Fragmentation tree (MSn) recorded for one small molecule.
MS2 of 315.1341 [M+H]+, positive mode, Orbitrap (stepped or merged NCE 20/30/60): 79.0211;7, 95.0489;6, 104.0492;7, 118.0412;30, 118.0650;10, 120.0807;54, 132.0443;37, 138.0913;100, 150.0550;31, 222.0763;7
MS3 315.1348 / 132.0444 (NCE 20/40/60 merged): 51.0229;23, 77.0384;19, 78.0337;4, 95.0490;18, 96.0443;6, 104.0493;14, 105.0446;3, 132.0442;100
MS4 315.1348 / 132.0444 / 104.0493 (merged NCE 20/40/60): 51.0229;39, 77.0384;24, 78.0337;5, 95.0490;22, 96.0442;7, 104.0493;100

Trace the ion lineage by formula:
C17H19N2O4+, minus C9H13NO3 gives C8H6NO+, minus CO gives C7H6N+
{"formula": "C17H18N2O4", "class": "Phenylacetamides", "smiles": "O=C(NO)c1ccc(CC(=O)N(CCO)c2ccccc2)cc1", "name": "HPOB"}
